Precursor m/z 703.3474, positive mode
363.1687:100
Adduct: [2M+Na]+
Formula: C20H24N2O3
Instrument: Bruker timsTOF Pro 2
Collision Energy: 20/40/60 eV combined
Ccs: 270.3
